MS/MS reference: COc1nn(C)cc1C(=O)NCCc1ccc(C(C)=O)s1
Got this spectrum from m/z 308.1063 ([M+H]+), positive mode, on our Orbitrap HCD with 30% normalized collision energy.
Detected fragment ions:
139.050 100 C6H7N2O2+
153.037 70 C8H9OS+
156.077 49 C6H10N3O2+
108.044 37
43.018 5 C2H3O+
113.071 3 C5H9N2O+
266.097 3
173.038 2
